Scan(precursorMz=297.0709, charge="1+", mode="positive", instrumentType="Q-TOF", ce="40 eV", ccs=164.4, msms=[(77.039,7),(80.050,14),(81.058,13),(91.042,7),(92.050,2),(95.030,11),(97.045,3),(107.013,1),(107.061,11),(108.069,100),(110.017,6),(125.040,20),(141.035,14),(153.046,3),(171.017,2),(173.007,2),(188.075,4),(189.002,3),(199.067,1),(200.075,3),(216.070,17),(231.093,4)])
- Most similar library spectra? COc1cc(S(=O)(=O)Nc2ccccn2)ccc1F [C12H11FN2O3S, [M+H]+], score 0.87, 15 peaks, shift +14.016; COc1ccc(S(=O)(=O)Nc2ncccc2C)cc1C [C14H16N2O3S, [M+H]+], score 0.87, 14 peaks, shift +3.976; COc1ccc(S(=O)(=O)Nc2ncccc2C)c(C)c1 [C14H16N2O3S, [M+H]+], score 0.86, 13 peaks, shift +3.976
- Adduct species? [M+H]+
- What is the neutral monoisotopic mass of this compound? 296.0631
- Determine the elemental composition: C13H13FN2O3S
- Structural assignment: COc1cc(S(=O)(=O)Nc2ncccc2C)ccc1F
